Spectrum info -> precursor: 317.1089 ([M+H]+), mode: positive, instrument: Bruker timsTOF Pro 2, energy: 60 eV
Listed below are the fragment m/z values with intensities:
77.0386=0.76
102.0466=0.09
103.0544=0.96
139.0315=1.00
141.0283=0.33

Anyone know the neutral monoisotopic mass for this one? 316.1012. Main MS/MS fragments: 139.0315 C8H8Cl+, 103.0544 C8H7+, 102.0466 C8H6+, 77.0386 C6H5+. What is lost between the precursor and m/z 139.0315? C6H14N2O2S. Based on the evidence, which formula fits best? C14H21ClN2O2S. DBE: 5. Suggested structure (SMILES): CCNS(=O)(=O)C1CCN(Cc2ccc(C)c(Cl)c2)C1. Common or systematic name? 1-[(3-chloro-4-methylphenyl)methyl]-N-ethylpyrrolidine-3-sulfonamide.
